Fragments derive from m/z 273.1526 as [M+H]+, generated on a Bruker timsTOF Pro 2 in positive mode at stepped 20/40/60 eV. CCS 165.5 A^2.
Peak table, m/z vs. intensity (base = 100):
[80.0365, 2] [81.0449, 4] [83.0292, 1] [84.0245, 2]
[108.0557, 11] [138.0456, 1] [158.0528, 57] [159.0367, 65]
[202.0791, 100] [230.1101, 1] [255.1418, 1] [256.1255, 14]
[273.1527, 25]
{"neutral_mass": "272.1449", "formula": "C12H18F2N4O", "groups": "amide, secondary amine, piperazine, pyrazole", "smiles": "N1(C(=O)c2cc(C(F)F)n(C)n2)CCNCC1(C)C"}
